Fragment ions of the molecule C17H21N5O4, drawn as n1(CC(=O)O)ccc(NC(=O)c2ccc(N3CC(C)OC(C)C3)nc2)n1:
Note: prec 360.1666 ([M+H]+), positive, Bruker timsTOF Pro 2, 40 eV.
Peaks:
add_peak(122.0355, 8) C5H4N3O+
add_peak(133.0764, 7) C8H9N2+
add_peak(134.0606, 5) C8H8NO+
add_peak(135.0924, 35) C8H11N2+
add_peak(161.0716, 25) C9H9N2O+
add_peak(175.1230, 8) C11H15N2+
add_peak(178.0981, 7) C9H12N3O+
add_peak(193.1332, 13) C11H17N2O+
add_peak(219.1135, 100) C12H15N2O2+
add_peak(284.1146, 12) C14H14N5O2+
add_peak(342.1552, 17) C17H20N5O3+
Collision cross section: 184.3
